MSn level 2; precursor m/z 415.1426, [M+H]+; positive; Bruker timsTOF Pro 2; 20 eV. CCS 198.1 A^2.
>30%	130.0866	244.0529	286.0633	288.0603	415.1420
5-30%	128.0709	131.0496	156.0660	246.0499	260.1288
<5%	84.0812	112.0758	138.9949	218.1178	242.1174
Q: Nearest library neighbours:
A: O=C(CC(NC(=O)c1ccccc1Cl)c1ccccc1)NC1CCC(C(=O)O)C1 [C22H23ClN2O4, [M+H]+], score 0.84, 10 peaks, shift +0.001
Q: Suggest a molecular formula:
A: C22H23ClN2O4
Q: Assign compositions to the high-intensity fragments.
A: 286.0633 C16H13ClNO2+, 244.0529 C14H11ClNO+, 130.0866 C6H12NO2+
Q: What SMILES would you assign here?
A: O=C(NC(CC(=O)N1CCCC(C(=O)O)C1)c1ccccc1)c1ccccc1Cl
Q: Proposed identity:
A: 1-{3-[(2-chlorophenyl)formamido]-3-phenylpropanoyl}piperidine-3-carboxylic acid
